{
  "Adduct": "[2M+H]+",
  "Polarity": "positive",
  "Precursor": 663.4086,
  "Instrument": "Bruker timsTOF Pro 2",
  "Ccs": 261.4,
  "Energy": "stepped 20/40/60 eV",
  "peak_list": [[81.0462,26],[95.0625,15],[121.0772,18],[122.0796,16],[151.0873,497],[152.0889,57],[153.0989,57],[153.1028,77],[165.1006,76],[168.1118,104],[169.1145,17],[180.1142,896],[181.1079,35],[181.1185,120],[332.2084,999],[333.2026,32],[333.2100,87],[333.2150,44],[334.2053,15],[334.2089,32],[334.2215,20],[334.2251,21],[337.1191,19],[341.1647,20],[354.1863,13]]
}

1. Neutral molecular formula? C17H25N5O2
2. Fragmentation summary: 332.2084 C17H26N5O2+, 180.1142 C9H14N3O+, 168.1118 C8H14N3O+, 165.1006 C9H13N2O+, 153.1028 C8H13N2O+, 151.0873 C8H11N2O+
3. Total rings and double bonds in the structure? 8
4. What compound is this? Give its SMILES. n1cc(C2OCCCC2CNC(=O)c2c(C)nn(CC)c2C)c[nH]1
5. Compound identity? 1-ethyl-3,5-dimethyl-N-{[(2R,3S)-2-(1H-pyrazol-4-yl)oxan-3-yl]methyl}-1H-pyrazole-4-carboxamide
